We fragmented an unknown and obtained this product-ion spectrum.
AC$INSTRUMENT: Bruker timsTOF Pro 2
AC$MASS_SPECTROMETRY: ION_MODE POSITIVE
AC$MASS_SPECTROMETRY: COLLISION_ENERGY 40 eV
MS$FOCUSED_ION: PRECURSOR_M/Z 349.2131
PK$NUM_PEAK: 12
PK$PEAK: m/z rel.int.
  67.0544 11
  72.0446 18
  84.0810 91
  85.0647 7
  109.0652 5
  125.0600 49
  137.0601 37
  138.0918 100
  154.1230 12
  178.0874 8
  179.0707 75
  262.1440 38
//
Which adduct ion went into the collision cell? [M+H]+
Formula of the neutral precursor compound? C19H28N2O4
Best-matching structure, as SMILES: COc1cccc(OCCC(=O)NC2CCCC2N2CCC(O)C2)c1
